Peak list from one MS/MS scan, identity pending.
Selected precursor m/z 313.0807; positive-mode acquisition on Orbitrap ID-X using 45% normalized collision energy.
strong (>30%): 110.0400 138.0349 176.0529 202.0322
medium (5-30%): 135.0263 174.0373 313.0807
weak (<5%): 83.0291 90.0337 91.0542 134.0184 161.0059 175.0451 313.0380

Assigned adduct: [M+H]+. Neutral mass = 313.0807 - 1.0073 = 312.0734 Da.
formula_candidates=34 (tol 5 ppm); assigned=C17H13FN2OS; error=+0.5 ppm; rdbe=12
The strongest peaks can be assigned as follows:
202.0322 C11H8NOS+, loss of C6H6FN
176.0529 C10H10NS+, loss of C7H4FNO
174.0373 C10H8NS+, loss of C7H6FNO
138.0349 C7H5FNO+, loss of C10H9NS
110.0400 C6H5FN+, loss of C11H9NOS
Substructures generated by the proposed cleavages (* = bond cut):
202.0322 *C(=O)c1ccc(-c2csc(C)n2)cc1
176.0529 *c1ccc(-c2csc(C)n2)cc1
174.0373 *c1ccc(-c2csc(C)n2)cc1
138.0349 *C(=O)Nc1ccccc1F
The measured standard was N-(2-fluorophenyl)-4-(2-methyl-1,3-thiazol-4-yl)benzamide (C17H13FN2OS), SMILES c1(F)ccccc1NC(=O)c1ccc(-c2csc(C)n2)cc1.
